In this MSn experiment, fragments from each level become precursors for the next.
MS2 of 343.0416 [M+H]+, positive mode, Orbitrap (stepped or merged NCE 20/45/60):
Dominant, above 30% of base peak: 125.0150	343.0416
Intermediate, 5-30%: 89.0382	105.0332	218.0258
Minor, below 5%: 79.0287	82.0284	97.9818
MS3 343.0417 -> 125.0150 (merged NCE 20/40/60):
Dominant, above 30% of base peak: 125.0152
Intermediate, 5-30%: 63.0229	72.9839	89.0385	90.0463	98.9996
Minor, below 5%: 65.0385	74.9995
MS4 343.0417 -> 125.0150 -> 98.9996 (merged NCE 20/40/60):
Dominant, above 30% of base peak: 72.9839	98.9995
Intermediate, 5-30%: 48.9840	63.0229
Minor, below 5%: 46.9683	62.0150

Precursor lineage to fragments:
C16H12ClN4OS+ -(C9H6N4OS)-> C7H6Cl+ -(C2H2)-> C5H4Cl+
FORMULA	C16H11ClN4OS
SMILES	c1ccc(-c2ccc3nnc(SCc4cccc(Cl)c4)n3n2)o1
